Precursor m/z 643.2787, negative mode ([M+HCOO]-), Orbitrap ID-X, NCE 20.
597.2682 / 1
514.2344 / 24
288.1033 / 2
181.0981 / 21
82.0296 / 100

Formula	C31H39FN4O7
Fragments	181.0981 C9H13N2O2-; 82.0296 C4H4NO-
Rdbe	14
Name	Rupintrivir
Smiles	CCOC(=O)C=CC(CC1CCNC1=O)NC(=O)C(CC(=O)C(NC(=O)c1cc(C)on1)C(C)C)Cc1ccc(F)cc1
